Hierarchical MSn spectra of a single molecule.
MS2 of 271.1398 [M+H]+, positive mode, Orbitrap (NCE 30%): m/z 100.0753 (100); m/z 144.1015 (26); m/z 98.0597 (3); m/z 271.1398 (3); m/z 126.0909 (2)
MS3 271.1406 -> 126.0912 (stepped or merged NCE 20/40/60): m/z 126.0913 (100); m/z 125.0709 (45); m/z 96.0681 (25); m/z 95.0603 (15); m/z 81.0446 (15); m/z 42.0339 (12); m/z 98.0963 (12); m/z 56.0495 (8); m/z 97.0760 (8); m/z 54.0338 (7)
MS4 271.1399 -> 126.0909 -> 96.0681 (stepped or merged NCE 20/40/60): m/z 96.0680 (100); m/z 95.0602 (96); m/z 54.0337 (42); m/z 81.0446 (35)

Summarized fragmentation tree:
C11H19N4O4+ -(C4H7N3O3)-> C7H12NO+
formula	C11H18N4O4
smiles	c1(C)ncc([N+](=O)[O-])n1CC(O)CN1CCOCC1
name	Morinidazole (R enantiomer)
